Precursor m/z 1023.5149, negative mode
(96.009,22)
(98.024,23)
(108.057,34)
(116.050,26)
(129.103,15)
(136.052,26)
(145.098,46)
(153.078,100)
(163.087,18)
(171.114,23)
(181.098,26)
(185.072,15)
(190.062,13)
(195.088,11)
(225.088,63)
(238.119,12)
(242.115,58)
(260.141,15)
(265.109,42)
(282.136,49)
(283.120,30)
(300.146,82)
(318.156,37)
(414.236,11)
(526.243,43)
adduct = [M-H]-
formula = C50H68N14O10
fragments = 171.114 C8H15N2O2-, 116.050 C8H6N-
groups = carboxylic acid, amide, lactam, guanidine, benzene ring, indole, imidazole
smiles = CCCCC(NC(C)=O)C(=O)NC1CC(=O)NCCCCC(C(=O)O)NC(=O)C(Cc2c[nH]c3ccccc23)NC(=O)C(CCCN=C(N)N)NC(=O)C(Cc2ccccc2)NC(=O)C(Cc2cnc[nH]2)NC1=O
name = Bremelanotide
instrument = Orbitrap ID-X
collision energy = NCE 45
